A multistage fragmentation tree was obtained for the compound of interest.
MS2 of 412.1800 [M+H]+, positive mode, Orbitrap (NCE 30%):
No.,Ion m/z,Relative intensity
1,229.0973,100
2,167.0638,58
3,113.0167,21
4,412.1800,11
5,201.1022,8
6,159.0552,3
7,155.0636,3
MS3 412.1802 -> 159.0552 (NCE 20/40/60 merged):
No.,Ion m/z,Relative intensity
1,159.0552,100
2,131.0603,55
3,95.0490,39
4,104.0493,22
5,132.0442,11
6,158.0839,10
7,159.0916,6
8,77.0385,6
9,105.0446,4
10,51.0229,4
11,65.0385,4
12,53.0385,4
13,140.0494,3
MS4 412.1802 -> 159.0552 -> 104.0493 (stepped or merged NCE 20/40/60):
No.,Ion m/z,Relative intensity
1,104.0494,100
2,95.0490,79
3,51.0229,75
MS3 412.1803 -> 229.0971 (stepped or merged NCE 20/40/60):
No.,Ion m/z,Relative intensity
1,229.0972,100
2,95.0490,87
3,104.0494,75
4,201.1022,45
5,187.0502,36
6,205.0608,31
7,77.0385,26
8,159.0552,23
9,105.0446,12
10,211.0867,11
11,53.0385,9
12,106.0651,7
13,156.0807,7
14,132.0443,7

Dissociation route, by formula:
C21H26N5O2S+ -(C12H19N3OS)-> C9H7N2O+ -(C2HNO)-> C7H6N+
C21H26N5O2S+ -(C8H13N3S)-> C13H13N2O2+
FORMULA: C21H25N5O2S
SMILES: CCCOc1cn(-c2ccccc2)nc1C(=O)NC1CCN(c2nccs2)CC1
NAME: 1-phenyl-4-propoxy-N-[1-(1,3-thiazol-2-yl)piperidin-4-yl]-1H-pyrazole-3-carboxamide
